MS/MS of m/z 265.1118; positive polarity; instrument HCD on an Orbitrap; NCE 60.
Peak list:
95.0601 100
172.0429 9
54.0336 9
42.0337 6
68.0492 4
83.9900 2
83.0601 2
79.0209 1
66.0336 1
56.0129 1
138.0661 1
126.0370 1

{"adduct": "[M+H]+", "neutral_mass": "264.1045", "precursor_ion": "C12H17N4OS+", "fragments": "95.0601 C5H7N2+, 42.0337 C2H4N+", "formula": "C12H16N4OS", "rdbe": "7", "groups": "amide; pyrazole; thiazole", "smiles": "n1c(C(=O)NCc2cnn(C)c2)csc1C(C)C"}
